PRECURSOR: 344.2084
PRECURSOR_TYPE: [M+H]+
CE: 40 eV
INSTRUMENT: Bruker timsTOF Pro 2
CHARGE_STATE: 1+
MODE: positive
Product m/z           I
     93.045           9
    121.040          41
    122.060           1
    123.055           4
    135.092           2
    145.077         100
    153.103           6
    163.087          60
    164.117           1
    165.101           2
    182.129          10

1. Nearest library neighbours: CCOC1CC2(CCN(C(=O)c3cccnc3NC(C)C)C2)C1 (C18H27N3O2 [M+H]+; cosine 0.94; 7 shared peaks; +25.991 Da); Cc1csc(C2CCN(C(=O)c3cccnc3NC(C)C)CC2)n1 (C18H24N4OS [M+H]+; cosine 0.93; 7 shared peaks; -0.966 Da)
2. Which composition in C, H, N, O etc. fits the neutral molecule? C18H25N5O2
3. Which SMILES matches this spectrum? CC(C)Nc1ncccc1C(=O)N1CC(CO)C(c2cnn(C)c2)C1
